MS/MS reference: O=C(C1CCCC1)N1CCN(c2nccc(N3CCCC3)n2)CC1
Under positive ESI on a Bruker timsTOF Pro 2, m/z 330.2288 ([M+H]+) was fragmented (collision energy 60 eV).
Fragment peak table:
strong (>30%): 191.130
medium (5-30%): 217.145 189.115 177.114 165.114 149.084 148.088
weak (<5%): 131.061
